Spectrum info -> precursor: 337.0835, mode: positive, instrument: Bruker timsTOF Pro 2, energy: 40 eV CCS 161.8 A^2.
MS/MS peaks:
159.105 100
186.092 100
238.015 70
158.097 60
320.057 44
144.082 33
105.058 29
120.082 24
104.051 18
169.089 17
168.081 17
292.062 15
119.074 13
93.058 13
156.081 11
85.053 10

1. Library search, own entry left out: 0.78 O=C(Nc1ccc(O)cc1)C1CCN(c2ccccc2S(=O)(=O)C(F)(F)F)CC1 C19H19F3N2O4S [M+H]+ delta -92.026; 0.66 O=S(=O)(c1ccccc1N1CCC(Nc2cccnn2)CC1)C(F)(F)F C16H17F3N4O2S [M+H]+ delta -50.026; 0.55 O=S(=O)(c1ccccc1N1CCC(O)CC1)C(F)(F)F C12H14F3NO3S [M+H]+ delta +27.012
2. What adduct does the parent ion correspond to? [M+H]+
3. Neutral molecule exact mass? 336.0755
4. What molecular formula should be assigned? C13H15F3N2O3S
5. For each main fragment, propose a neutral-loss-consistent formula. 320.057 C13H13F3NO3S+; 292.062 C12H13F3NO2S+; 238.015 C8H7F3NO2S+; 169.089 C12H11N+; 168.081 C12H10N+; 156.081 C11H10N+; 85.053 C4H7NO+
6. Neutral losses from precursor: H3N (ammonia) to 320.057, CH3NO (formamide (or NH3 + CO)) to 292.062
7. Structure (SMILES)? NC(=O)C1CCN(c2ccccc2S(=O)(=O)C(F)(F)F)CC1
